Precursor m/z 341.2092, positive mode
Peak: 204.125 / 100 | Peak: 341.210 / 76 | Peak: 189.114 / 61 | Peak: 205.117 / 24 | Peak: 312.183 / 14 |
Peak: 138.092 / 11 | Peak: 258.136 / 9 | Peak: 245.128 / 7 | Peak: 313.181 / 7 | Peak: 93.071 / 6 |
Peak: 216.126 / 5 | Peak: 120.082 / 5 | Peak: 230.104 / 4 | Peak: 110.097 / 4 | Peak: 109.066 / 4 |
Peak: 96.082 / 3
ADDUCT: [M+H]+
NEUTRAL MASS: 340.2012
CANDIDATE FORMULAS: C20H27F3O (+1.5 ppm), C18H24N6O (+2.2 ppm), C12H26F2N6O3 (-4.5 ppm), C12H29ClN6O3 (+8.7 ppm); 33 CHNOPSFCl formulas within 10 ppm
FORMULA: C18H24N6O
PRECURSOR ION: C18H25N6O+
FRAGMENTS: 312.183 C17H22N5O+, 258.136 C13H16N5O+, 245.128 C12H15N5O+, 204.125 C10H14N5+, 189.114 C10H13N4+
SMILES: Nc1nc(C2CCCC2)ncc1-c1noc(C2CC23CCNCC3)n1
NAME: 5-(5-{6-azaspiro[2.5]octan-1-yl}-1,2,4-oxadiazol-3-yl)-2-cyclopentylpyrimidin-4-amine
INSTRUMENT: Bruker timsTOF Pro 2
COLLISION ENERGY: 40 eV
CCS: 192.8
